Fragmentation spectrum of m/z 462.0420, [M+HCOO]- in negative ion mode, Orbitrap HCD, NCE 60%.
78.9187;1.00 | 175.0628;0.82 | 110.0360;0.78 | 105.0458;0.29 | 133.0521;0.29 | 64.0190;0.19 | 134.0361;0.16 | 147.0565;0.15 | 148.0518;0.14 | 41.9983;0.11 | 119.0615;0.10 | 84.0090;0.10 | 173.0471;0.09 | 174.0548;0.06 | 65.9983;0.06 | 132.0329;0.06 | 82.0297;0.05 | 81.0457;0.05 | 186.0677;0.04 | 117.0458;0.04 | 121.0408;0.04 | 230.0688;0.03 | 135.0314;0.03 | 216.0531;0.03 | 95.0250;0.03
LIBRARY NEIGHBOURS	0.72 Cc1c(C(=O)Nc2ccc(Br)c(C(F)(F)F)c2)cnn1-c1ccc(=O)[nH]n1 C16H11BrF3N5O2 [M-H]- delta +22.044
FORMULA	C17H16BrN5O3
SMILES	Cc1c(C(=O)NCC(O)c2cccc(Br)c2)cnn1-c1ccc(=O)[nH]n1
